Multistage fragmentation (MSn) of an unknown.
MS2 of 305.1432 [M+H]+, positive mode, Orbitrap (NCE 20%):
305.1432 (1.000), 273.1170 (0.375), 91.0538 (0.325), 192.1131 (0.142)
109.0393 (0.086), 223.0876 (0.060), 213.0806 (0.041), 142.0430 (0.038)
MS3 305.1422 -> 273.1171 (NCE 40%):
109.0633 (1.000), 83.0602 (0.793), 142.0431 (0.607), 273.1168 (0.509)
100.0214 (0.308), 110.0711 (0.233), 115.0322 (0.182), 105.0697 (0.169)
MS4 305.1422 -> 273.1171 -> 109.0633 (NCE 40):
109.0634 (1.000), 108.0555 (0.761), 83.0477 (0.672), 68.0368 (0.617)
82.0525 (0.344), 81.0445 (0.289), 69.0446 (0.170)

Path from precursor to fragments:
C15H21N4OS+ -(CH4O)-> C14H17N4S+
1. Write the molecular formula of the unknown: C15H20N4OS
2. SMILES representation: O(C)Cc1nsc(N2CCN(Cc3ccccc3)CC2)n1
